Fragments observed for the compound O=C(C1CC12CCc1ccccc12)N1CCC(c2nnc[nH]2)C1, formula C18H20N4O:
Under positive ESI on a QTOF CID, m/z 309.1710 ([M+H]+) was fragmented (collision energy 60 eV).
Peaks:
intense (over 30%): 128.0627 [C10H8+] / 110.0721 [C5H8N3+]. moderate (5 to 30%): 153.0706 [C12H9+] / 152.0628 [C12H8+] / 143.0865 [C11H11+] / 139.0987 [C6H11N4+] / 127.0550 [C10H7+] / 115.0552 [C9H7+].
